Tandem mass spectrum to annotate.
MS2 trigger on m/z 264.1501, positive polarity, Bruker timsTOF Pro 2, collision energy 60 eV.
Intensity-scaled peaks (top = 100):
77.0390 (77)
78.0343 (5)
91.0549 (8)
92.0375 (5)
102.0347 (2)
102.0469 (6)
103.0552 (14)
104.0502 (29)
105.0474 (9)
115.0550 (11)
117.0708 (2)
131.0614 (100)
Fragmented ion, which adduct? [M+H]+
How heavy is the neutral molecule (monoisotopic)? 263.1422
PRECURSOR_FORMULA: C17H18N3+
Identify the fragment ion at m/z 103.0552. C8H7+
Which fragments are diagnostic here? 91.0549 = benzyl/tropylium; 77.0390 = phenyl
What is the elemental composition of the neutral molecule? C17H17N3
Double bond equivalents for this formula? 11
Name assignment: ({bicyclo[4.2.0]octa-1,3,5-trien-7-yl}methyl)[(1H-indazol-7-yl)methyl]amine
Suggested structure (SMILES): c1ccc2c(c1)CC2CNCc1cccc2cn[nH]c12
